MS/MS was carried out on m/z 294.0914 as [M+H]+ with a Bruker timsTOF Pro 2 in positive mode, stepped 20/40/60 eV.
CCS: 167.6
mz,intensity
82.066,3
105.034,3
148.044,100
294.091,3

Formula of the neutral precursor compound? C13H15N3O3S. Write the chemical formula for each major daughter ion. 148.044 C5H10NO2S+; 82.066 C5H8N+. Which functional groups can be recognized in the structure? sulfone, tertiary amine, benzene ring. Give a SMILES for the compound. O=S1(=O)CCN(Cc2noc(-c3ccccc3)n2)CC1.
